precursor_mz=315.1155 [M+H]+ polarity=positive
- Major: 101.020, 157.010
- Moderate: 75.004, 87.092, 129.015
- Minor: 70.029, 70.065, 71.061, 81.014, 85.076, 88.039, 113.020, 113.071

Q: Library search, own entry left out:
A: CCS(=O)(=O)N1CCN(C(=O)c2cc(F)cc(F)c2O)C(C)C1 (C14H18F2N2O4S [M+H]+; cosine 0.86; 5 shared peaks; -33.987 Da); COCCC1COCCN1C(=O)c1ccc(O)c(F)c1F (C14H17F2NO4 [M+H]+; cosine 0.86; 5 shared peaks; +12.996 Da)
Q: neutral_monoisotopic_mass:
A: 314.1078
Q: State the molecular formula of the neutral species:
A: C14H16F2N2O4
Q: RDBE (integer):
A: 7
Q: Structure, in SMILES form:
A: CCOC(=O)N1CCN(C(=O)c2c(O)cc(F)cc2F)CC1
Q: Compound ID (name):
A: ethyl 4-(2,4-difluoro-6-hydroxybenzoyl)piperazine-1-carboxylate
Q: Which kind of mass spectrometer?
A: Bruker timsTOF Pro 2
Q: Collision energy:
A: 60 eV
Q: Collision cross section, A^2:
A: 170.4
